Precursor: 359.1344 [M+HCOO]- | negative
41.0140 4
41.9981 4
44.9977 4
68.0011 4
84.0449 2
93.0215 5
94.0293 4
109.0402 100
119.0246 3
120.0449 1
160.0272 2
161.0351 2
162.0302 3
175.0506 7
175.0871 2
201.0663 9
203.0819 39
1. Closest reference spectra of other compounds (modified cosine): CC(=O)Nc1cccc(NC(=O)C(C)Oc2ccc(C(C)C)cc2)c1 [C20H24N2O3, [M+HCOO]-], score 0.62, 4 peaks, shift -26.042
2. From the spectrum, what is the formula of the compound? C16H18N4O3
3. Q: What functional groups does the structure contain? amide, pyridine, piperidine
4. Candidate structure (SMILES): C1CCC(c2noc(C3CC3)n2)N(C(=O)c2cncc(O)c2)C1
5. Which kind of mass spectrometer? Orbitrap ID-X
6. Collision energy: NCE 60%
